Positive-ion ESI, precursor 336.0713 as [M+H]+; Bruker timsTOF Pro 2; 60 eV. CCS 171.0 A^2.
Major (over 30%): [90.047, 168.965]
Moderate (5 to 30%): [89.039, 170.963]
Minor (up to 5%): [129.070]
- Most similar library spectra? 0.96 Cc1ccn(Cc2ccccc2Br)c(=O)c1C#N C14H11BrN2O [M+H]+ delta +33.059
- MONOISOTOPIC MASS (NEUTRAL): 335.0633
- Assigned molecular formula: C15H18BrN3O
- What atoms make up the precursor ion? C15H19BrN3O+
- Inferred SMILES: Cc1nnc(CN(Cc2cccc(Br)c2)CC2CC2)o1
